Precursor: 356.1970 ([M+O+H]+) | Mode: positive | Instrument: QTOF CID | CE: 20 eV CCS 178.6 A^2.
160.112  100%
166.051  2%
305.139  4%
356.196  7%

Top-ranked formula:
C20H25N3O2
Suggested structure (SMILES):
CCN1CCN(Cc2ccc(NC(=O)c3ccccc3O)cc2)CC1
